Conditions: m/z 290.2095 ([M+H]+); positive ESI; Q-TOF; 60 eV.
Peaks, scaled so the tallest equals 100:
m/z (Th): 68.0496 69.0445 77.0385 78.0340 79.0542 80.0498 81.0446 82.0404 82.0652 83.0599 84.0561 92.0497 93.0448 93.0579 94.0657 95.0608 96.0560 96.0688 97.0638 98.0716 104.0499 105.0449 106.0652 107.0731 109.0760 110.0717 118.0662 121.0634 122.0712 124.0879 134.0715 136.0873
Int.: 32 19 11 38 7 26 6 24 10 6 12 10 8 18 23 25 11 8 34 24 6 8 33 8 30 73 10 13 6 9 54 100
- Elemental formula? C14H23N7
- Which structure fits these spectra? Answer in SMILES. Cc1nc2n(n1)CC(NCc1cn(C(C)(C)C)nn1)CC2
